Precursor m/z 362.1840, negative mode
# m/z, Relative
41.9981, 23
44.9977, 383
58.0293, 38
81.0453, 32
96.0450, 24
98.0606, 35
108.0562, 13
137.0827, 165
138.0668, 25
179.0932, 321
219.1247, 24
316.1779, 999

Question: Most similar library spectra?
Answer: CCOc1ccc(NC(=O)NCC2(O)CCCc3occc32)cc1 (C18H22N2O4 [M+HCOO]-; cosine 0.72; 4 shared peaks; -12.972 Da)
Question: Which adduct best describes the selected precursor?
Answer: [M+HCOO]-
Question: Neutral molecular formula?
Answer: C16H23N5O2
Question: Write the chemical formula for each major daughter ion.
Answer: 316.1779 C16H22N5O2-, 179.0932 C8H11N4O-, 137.0827 C6H9N4-
Question: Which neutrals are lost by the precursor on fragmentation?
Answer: CH2O2 (formic acid from the adduct) to 316.1779
Question: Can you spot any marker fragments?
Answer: 41.9981 = cyanate
Question: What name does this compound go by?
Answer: N-[(4,5-dicyclopropyl-4H-1,2,4-triazol-3-yl)methyl]-2-(6-oxopiperidin-2-yl)acetamide
Question: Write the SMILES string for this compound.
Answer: O=C(CC1CCCC(=O)N1)NCc1nnc(C2CC2)n1C1CC1
Question: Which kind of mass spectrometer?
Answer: Orbitrap ID-X
Question: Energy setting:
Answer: NCE 15/20/60 merged
